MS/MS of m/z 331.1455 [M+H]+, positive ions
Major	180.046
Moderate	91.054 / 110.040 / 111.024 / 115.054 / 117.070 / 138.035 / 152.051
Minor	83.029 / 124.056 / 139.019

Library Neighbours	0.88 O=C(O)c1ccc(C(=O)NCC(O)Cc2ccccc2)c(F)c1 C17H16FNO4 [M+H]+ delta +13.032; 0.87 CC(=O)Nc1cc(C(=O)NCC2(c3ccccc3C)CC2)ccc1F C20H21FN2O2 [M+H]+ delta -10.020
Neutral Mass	330.1380
Formula	C18H19FN2O3
Diagnostic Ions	91.054 = benzyl/tropylium
Smiles	CC(=O)Nc1ccc(F)c(C(=O)NCC(O)Cc2ccccc2)c1
Instrument	Bruker timsTOF Pro 2
Collision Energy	40 eV
Ccs	180.7
